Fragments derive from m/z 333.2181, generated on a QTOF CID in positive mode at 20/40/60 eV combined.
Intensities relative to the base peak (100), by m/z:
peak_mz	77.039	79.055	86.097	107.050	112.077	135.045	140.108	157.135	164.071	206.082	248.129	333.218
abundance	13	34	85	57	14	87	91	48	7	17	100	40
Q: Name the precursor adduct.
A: [M+H]+
Q: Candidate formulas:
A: C17H33O4P (-2.5 ppm), C19H28N2O3 (+2.5 ppm), C14H29ClN6O (+5.1 ppm), C13H29N6O2P (+5.6 ppm); 19 CHNOPSFCl formulas within 10 ppm
Q: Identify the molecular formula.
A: C19H28N2O3
Q: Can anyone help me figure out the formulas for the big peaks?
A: 248.129 C14H18NO3+; 140.108 C8H14NO+; 135.045 C8H7O2+
Q: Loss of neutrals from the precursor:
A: C5H11N (piperidine) to 248.129
Q: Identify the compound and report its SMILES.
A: CC(C)Oc1ccccc1CC(=O)NCCC(=O)N1CCCCC1
